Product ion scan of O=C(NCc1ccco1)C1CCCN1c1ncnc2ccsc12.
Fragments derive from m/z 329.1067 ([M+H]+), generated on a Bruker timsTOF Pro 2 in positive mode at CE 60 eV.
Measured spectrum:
<pre>
204.0602 0.146 (C10H10N3S+)
177.0356 0.527
176.0288 1.000 (C8H6N3S+)
164.0295 0.091 (C7H6N3S+)
152.0290 0.071 (C6H6N3S+)
150.0259 0.604
136.0100 0.620 (C6H4N2S+)
135.0020 0.090 (C6H3N2S+)
</pre>
